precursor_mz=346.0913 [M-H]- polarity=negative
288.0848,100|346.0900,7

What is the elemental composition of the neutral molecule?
C15H16F3NO5
Common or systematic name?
2-{4-[2-methyl-2-(trifluoromethyl)morpholine-4-carbonyl]phenoxy}acetic acid
Putative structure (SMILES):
CC1(C(F)(F)F)CN(C(=O)c2ccc(OCC(=O)O)cc2)CCO1
Instrument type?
Bruker timsTOF Pro 2
CE:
20 eV
Collision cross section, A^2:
183.8
